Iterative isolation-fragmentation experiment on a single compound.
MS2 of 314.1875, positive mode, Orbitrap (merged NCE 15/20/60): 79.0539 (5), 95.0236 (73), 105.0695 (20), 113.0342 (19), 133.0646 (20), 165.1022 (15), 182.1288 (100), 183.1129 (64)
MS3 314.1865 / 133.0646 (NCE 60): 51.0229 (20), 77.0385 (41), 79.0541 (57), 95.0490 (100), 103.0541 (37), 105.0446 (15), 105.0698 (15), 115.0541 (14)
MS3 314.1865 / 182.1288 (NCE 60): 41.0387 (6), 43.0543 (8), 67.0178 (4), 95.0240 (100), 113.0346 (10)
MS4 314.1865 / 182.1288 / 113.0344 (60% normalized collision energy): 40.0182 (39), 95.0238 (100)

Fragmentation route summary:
C18H24N3O2+, minus C9H15N3O gives C9H9O+
C18H24N3O2+, minus C9H8O gives C9H16N3O+
1. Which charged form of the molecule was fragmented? [M+H]+
2. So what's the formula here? C18H23N3O2
3. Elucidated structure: CCC(CC)n1ccc(C(=O)NC2c3ccccc3CC2O)n1
